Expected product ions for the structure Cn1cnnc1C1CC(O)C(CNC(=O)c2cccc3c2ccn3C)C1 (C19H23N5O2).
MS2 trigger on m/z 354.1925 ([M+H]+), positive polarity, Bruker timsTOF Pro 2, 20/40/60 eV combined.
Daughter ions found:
77.0389 3 C6H5+
103.0545 8
130.0659 45 C9H8N+
158.0610 100 C10H8NO+
162.1036 4 C9H12N3+
179.1299 4 C9H15N4+
180.1160 3
336.1830 11 C19H22N5O+
354.1931 39 C19H24N5O2+
